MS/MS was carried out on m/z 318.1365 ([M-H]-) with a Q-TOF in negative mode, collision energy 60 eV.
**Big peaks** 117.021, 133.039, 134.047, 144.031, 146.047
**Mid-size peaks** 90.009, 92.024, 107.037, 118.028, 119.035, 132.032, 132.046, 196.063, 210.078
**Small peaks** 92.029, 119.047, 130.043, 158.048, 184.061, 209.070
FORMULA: C18H17N5O
SMILES: C1=CC2(CCCN(c3ncnc4nc[nH]c34)C2)Oc2ccccc21
